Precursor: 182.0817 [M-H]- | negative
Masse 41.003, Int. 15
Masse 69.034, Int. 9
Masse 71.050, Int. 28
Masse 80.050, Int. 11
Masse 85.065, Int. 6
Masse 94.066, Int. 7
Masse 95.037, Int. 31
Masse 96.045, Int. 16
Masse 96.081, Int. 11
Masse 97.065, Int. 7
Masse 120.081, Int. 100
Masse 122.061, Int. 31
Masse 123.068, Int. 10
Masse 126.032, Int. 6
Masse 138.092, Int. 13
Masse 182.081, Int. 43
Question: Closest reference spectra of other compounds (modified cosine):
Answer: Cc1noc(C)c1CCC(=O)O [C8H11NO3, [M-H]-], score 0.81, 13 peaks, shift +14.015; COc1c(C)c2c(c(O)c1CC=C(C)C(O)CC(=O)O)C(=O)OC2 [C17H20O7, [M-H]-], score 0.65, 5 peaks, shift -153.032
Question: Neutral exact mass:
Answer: 183.0895
Question: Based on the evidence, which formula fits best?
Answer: C9H13NO3
Question: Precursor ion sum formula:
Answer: C9H12NO3-
Question: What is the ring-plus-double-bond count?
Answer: 4
Question: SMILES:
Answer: Cc1noc(C)c1C(C)CC(=O)O
Question: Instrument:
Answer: Orbitrap ID-X
Question: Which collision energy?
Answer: NCE 30%
